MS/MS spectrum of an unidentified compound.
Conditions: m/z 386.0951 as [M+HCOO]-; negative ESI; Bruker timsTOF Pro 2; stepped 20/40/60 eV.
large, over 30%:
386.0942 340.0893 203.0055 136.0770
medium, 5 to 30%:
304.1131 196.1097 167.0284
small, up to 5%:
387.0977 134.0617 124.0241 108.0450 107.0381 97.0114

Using [M+HCOO]-, the arithmetic 386.0951 - 44.9982 gives 341.0969 Da for M.
Within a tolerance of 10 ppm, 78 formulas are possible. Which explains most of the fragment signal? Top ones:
C8H20ClN9S2 -0.8 ppm, 100%
C15H20ClN3O2S +1.2 ppm, 100%
C10H21Cl2N7S +3.7 ppm, 100%
Both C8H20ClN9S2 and C15H20ClN3O2S rationalize the MS/MS pattern to the same extent, and the correct formula is C15H20ClN3O2S (+1.2 ppm, RDBE 7).
MS2 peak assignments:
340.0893 C15H19ClN3O2S-, loss of formic acid from the adduct (CH2O2)
304.1131 C15H18N3O2S-, loss of CH3ClO2
203.0055 C7H8ClN2OS-, loss of C9H13NO3
196.1097 C9H14N3O2-, loss of C7H7ClO2S
136.0770 C8H10NO-, loss of C8H11ClN2O3S
Suggested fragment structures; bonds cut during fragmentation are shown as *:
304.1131 *c1ccc(CCNC(=O)NC23CCCCC2NC(=O)C3)s1
203.0055 *NC(=O)NCCc1ccc(Cl)s1
196.1097 *NC(=O)NC12CCCCC1NC(=O)C2
136.0770 *C12CCCCC1NC(=O)C2
Result: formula C15H20ClN3O2S, SMILES O=C1CC2(NC(=O)NCCc3ccc(Cl)s3)CCCCC2N1
